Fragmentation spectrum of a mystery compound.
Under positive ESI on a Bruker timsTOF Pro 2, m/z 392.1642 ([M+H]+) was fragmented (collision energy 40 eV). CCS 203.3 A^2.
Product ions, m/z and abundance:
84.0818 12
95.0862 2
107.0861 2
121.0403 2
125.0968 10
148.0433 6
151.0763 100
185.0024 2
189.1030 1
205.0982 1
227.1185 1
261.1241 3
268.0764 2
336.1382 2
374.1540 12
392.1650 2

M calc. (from [M+H]+): 392.1642 - 1.0073 = 391.1569 Da
Formula: C19H25N3O4S, +0.9 ppm, RDBE 9 (one of 105 candidates at 10 ppm).
Which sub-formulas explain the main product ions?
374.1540 C19H24N3O3S+, loss of water (H2O)
151.0763 C9H11O2+, loss of C10H15N3O2S
148.0433 C5H10NO2S+, loss of C14H16N2O2
125.0968 C8H13O+, loss of C11H13N3O3S
84.0818 C5H10N+, loss of C14H16N2O4S; tetrahydropyridinium (piperidine type)
The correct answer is 4,5-diethyl-N-[5-(piperidine-1-sulfonyl)pyridin-2-yl]furan-2-carboxamide, C19H25N3O4S, SMILES CCc1cc(C(=O)Nc2ccc(S(=O)(=O)N3CCCCC3)cn2)oc1CC.
